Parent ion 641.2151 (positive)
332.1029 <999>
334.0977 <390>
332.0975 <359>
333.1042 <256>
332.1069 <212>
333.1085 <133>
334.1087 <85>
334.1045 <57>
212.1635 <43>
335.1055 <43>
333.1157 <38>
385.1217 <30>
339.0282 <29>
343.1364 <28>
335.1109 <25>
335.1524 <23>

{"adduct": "[2M+Na]+", "neutral_mass": "309.1132", "formula": "C16H20ClNO3", "rdbe": "7", "instrument": "Bruker timsTOF Pro 2", "collision_energy": "40 eV", "ccs": "254.4"}
